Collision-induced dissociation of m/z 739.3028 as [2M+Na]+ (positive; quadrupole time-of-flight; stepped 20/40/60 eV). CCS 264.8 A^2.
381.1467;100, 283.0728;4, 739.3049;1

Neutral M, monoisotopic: 358.1562. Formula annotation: C16H26N2O5S.
